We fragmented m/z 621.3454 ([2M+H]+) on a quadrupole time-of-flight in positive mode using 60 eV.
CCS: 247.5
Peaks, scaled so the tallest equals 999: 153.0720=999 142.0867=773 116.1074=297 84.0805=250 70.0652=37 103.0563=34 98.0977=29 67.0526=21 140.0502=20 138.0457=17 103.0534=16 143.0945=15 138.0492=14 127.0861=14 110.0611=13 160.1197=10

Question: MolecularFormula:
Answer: C16H23FN2O3
Question: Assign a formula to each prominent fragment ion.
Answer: 142.0867 C7H12NO2+; 116.1074 C6H14NO+; 84.0805 C5H10N+
Question: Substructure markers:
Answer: 84.0805 = tetrahydropyridinium (piperidine type)
Question: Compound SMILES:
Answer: COc1cccc(F)c1C(C)NC(=O)N1CCC(OC)CC1
Question: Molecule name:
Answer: N-[1-(2-fluoro-6-methoxyphenyl)ethyl]-4-methoxypiperidine-1-carboxamide
